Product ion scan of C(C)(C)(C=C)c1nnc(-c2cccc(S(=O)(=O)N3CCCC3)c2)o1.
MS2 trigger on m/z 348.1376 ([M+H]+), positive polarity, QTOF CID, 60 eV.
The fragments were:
Big peaks [over 30%]: 146.0478 [C8H6N2O+] / 105.0338 / 70.0657 [C4H8N+] / 77.0389 [C6H5+]
Mid-size peaks [5 to 30%]: 76.0311 [C6H4+] / 90.0341 / 118.0526 [C7H6N2+] / 69.0703 [C5H9+] / 134.0970 / 121.0286 / 104.0261 / 118.0291 [C7H4NO+] / 214.1097 [C13H14N2O+] / 134.0476 / 130.0653 / 93.0334 / 92.0259 / 102.0348 / 168.9959 / 117.0450 [C7H5N2+]
Ion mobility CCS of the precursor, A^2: 189.8
